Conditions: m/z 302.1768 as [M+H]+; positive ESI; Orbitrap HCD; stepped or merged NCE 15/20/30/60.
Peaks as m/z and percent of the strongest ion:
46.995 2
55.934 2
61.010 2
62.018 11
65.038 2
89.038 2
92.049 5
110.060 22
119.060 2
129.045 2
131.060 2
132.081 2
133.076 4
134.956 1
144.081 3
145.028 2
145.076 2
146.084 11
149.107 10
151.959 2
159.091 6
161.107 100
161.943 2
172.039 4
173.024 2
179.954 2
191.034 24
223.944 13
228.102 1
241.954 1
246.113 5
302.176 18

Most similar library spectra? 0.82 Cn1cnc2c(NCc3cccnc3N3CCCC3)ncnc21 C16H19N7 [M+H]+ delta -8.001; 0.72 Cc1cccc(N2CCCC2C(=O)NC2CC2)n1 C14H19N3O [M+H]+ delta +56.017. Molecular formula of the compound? C16H20FN5. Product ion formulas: 246.113 C12H13FN5+; 161.107 C10H13N2+; 159.091 C10H11N2+; 149.107 C9H13N2+; 133.076 C8H9N2+; 92.049 C6H6N+. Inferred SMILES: CCc1ncnc(NCc2cccnc2N2CCCC2)c1F.
